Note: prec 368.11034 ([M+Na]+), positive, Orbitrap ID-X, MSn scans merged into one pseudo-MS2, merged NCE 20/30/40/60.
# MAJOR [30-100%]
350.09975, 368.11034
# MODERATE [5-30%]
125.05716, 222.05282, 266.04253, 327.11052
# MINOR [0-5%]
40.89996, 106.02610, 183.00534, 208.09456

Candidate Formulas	C18H19NO6 (-0.3 ppm), C12H20FN7S2 (+1.6 ppm), C19H20FNO2S (+3.6 ppm), C15H20FNO7 (-3.7 ppm), C8H21Cl2N9O2 (+4.6 ppm); 34 CHNOPSFCl formulas within 5 ppm
Formula	C18H19NO6
Groups	ester; ketone; alcohol; benzene ring
Smiles	CC1=C(C(=O)OCC2CCCO2)C2(O)C(=O)c3ccccc3C2(O)N1
